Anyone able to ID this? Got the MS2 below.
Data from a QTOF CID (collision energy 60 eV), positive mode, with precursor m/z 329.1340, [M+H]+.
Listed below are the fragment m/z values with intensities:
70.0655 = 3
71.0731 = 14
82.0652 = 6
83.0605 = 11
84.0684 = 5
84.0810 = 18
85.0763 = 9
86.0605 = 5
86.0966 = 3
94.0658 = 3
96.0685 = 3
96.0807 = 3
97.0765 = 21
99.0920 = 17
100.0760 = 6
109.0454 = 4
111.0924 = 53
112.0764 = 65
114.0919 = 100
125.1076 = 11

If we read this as [M+H]+, the neutral should be 329.1340 - 1.0073 = 328.1267 Da.
Of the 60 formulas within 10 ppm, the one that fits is C15H21FN2O3S (+3.1 ppm, RDBE 6).
Annotated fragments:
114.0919 C6H12NO+, loss of C9H10FNO2S
112.0764 C6H10NO+, loss of C9H12FNO2S
111.0924 C6H11N2+, loss of C9H11FO3S
99.0920 C5H11N2+, loss of C10H11FO3S
97.0765 C5H9N2+, loss of C10H13FO3S
84.0810 C5H10N+, loss of C10H12FNO3S
71.0731 C4H9N+, loss of C11H13FNO3S
The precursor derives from 1-(5-fluoro-2-methylbenzenesulfonyl)-4-(oxolan-3-yl)piperazine (C15H21FN2O3S), SMILES Cc1ccc(F)cc1S(=O)(=O)N1CCN(C2CCOC2)CC1.
